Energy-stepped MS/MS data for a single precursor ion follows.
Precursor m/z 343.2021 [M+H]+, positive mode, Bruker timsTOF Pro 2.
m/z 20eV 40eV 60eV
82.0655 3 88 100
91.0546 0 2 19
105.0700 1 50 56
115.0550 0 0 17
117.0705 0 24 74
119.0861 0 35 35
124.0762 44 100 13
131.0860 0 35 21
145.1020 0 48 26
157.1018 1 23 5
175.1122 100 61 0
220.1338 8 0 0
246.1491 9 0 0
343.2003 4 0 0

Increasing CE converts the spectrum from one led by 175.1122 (C12H15O+) to one led by 82.0655 (C5H8N+).
{"formula": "C20H26N2O3", "smiles": "Cc1ccc(C2(C(=O)NC(C)c3c(C)noc3C)CCOCC2)cc1"}
